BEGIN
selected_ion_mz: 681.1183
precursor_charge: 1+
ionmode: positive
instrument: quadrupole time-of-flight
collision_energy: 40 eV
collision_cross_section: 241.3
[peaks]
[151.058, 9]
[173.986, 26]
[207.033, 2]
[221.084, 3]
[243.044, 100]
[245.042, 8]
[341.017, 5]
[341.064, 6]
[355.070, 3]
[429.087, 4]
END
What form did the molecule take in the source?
[2M+H]+
Chemical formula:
C14H16N2O4S2
Which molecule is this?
4-[2-(5-methylthiophen-2-yl)pyrrolidine-1-carbonyl]furan-2-sulfonamide
Molecular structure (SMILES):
Cc1ccc(C2CCCN2C(=O)c2coc(S(N)(=O)=O)c2)s1
